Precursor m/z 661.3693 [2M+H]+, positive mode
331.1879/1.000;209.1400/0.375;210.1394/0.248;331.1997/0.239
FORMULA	C16H22N6O2
FRAGMENTS	331.1879 C16H23N6O2+, 209.1400 C10H17N4O+
NAME	1-{3-[2-(dimethylamino)-6-hydroxypyrimidin-4-yl]pyrrolidin-1-yl}-2-(1-methyl-1H-pyrazol-3-yl)ethan-1-one
SMILES	CN(C)c1nc(O)cc(C2CCN(C(=O)Cc3ccn(C)n3)C2)n1
INSTRUMENT	Bruker timsTOF Pro 2
COLLISION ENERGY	stepped 20/40/60 eV
CCS	234.2
